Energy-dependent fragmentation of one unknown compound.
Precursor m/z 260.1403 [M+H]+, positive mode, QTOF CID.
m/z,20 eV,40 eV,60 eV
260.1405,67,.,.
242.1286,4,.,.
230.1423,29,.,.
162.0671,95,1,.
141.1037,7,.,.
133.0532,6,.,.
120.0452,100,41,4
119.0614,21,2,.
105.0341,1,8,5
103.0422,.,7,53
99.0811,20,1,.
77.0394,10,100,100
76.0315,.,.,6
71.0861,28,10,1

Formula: C14H17N3O2
Smiles: CCC(CC)C(=O)Nc1nonc1-c1ccccc1
